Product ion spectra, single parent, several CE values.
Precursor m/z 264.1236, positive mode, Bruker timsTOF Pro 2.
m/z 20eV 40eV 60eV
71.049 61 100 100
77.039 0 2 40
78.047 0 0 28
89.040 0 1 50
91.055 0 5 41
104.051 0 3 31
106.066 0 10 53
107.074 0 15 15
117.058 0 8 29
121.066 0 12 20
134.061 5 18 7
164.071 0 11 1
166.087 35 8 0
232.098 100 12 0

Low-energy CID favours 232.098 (C13H14NO3+), whereas high-energy CID favours 71.049 (C4H7O+).
adduct: [M+H]+
fragments: 232.098 C13H14NO3+, 166.087 C9H12NO2+, 164.071 C9H10NO2+, 134.061 C8H8NO+, 121.066 C8H9O+, 117.058 C8H7N+, 107.074 C7H9N+, 106.066 C7H8N+
formula: C14H17NO4
smiles: COC(=O)c1ccc(C)c(NC(=O)C2CCCO2)c1
name: methyl 4-methyl-3-(oxolane-2-amido)benzoate
